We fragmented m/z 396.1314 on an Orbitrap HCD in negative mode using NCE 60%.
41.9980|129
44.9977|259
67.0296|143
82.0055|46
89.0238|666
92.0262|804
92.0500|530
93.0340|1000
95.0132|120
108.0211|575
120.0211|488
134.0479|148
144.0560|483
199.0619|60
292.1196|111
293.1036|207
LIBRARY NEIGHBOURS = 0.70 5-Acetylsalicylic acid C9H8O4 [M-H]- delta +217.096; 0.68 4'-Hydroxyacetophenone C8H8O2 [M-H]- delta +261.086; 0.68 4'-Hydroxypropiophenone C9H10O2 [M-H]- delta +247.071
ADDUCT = [M+HCOO]-
CANDIDATE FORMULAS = C18H17N5O3 (+0.2 ppm), C11H23ClN7O2P (-2.1 ppm), C14H21F3N3O2P (+2.4 ppm), C8H23F2N7O2S2 (+2.6 ppm); 31 CHNOPSFCl formulas within 5 ppm
FORMULA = C18H17N5O3
DIAGNOSTIC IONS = 41.9980 = cyanate
RDBE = 13
SMILES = NC(=O)COc1ccc(C(=O)NCc2ccnc(-n3ccnc3)c2)cc1
